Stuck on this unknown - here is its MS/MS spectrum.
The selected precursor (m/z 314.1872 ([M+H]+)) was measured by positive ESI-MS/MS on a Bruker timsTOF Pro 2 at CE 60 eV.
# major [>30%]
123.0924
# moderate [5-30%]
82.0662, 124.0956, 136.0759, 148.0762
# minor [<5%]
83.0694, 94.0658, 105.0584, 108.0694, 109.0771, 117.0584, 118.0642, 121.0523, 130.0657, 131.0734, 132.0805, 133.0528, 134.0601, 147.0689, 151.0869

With [M+H]+ as the ion type, we get M = 314.1872 - 1.0073 = 313.1799.
26 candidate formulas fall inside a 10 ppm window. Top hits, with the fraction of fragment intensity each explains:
C15H24FN3O3 -0.8 ppm, 75%
C18H23N3O2 +2.9 ppm, 74%
C11H20FN9O +7.8 ppm, 77%
C15H27N3O2S -7.9 ppm, 73%
Tied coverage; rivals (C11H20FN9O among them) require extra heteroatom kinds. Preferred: C18H23N3O2, +2.9 ppm, RDBE 9.
Subformula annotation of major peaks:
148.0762 C9H10NO+, loss of C9H14N2O
136.0759 C8H10NO+, loss of C10H14N2O
123.0924 C7H11N2+, loss of C11H13NO2
109.0771 C6H9N2+, loss of C12H15NO2
82.0662 C5H8N+, loss of C13H16N2O2
Assigned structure COc1ccc2c(c1)CCCN2C(=O)Cc1c(C)nn(C)c1C; molecular formula C18H23N3O2.
